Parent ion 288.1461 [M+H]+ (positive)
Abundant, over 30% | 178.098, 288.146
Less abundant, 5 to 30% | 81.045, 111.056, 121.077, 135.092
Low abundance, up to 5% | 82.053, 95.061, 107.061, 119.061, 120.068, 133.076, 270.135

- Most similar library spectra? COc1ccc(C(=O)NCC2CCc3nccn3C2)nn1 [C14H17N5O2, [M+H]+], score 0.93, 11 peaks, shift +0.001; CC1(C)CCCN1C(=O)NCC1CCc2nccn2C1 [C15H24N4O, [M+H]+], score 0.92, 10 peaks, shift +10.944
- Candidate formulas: C8H23Cl2N7 (-1.3 ppm), C14H17N5O2 (+2.1 ppm), C14H25NOS2 (+3.7 ppm), C11H23F2NO3S (+7.5 ppm); 19 CHNOPSFCl formulas within 10 ppm
- Which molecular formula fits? C14H17N5O2
- Formula, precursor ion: C14H18N5O2+
- Connectivity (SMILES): n1ccn2c1CC(CNC(=O)c1ccc(OC)nn1)CC2
- Instrument: Bruker timsTOF Pro 2
- Energy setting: 20/40/60 eV combined
- CCS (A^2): 166.2
